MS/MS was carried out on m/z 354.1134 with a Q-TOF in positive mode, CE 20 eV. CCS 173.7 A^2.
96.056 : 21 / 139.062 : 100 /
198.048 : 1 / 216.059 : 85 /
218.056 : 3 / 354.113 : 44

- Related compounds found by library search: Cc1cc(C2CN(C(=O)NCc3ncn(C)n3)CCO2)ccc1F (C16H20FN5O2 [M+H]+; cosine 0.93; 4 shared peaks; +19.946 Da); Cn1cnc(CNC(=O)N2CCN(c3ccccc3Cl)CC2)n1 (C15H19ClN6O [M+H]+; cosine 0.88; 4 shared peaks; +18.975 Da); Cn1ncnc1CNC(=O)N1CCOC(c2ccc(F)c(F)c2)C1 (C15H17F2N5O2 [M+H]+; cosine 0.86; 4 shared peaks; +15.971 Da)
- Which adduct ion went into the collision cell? [M+H]+
- Write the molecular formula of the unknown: C15H17ClFN5O2
- What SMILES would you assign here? Cn1cnc(CNC(=O)N2CCOC(c3ccc(F)c(Cl)c3)C2)n1
- Which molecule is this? 2-(3-chloro-4-fluorophenyl)-N-[(1-methyl-1H-1,2,4-triazol-3-yl)methyl]morpholine-4-carboxamide
